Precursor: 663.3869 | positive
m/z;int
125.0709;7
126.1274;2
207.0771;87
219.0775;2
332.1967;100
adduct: [2M+H]+
formula: C18H25N3O3
fragments: 332.1967 C18H26N3O3+; 207.0771 C10H11N2O3+; 125.0709 C6H9N2O+
smiles: CC1CCC(N2CC(C(=O)Nc3cnccc3OC)CC2=O)CC1
instrument: Bruker timsTOF Pro 2
collision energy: 40 eV
ccs: 261.8
